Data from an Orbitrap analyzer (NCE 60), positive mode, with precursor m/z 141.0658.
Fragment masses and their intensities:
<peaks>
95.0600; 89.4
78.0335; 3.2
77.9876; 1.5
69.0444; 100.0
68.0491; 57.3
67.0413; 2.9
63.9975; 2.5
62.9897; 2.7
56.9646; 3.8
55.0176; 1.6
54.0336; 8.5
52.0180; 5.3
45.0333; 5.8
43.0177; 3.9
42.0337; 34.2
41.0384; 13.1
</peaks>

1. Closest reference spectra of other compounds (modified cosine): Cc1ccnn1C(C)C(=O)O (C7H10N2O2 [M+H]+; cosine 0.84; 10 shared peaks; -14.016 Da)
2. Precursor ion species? [M+H]+
3. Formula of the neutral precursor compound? C6H8N2O2
4. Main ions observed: 95.0600 C5H7N2+, 69.0444 C3H5N2+, 41.0384 C3H5+
5. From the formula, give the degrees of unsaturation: 4
6. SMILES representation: c1ccn(C(C)C(=O)O)n1
7. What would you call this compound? 2-(1H-pyrazol-1-yl)propanoic acid
